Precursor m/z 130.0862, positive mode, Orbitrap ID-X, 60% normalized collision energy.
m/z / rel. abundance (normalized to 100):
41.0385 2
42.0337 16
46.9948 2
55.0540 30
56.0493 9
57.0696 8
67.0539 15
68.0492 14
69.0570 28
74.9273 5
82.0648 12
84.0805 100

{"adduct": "[M+H]+", "fragments": "84.0805 C5H10N+; 82.0648 C5H8N+; 69.0570 C4H7N+; 68.0492 C4H6N+; 67.0539 C5H7+; 56.0493 C3H6N+; 55.0540 C4H7+; 42.0337 C2H4N+", "neutral_losses": "CH2O2 (formic acid (or H2O + CO)) to 84.0805, C3H6O2 (C3H6O2 (methyl acetate or propionic acid)) to 56.0493, C2H5NO2 (glycine) to 55.0540, C4H8O2 (C4H8O2) to 42.0337", "diagnostic_ions": "57.0696 = butyl cation", "formula": "C6H11NO2", "rdbe": "2", "smiles": "C1CC(C)C(C(=O)O)N1"}
